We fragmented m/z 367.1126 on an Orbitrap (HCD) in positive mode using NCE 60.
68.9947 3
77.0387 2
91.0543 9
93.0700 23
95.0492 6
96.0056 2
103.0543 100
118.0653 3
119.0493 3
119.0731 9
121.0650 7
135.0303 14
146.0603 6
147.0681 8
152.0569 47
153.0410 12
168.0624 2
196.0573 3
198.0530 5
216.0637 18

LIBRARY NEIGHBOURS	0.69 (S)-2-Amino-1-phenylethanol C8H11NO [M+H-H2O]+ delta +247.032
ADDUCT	[M+H]+
FORMULA	C15H13F3N6O2
PRECURSOR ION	C15H14F3N6O2+
FRAGMENTS	216.0637 C10H9F3NO+, 152.0569 C5H6N5O+, 146.0603 C9H8NO+, 135.0303 C5H3N4O+, 121.0650 C8H9O+, 103.0543 C8H7+, 93.0700 C7H9+, 91.0543 C7H7+
DIAGNOSTIC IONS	91.0543 = benzyl/tropylium
SMILES	Nc1nc(OCc2ccc(CNC(=O)C(F)(F)F)cc2)c2[nH]cnc2n1
